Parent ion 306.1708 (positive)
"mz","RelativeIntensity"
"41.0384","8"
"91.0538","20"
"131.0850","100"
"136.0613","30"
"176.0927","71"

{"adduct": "[M+H]+", "formula": "C18H19N5", "fragments": "176.0927 C8H10N5+; 136.0613 C5H6N5+; 131.0850 C10H11+; 91.0538 C7H7+; 41.0384 C3H5+", "smiles": "c1ccc2c(c1)CCCC2Nc1ncnc2c1ncn2C1CC1", "instrument": "Orbitrap ID-X", "collision_energy": "NCE 60%"}
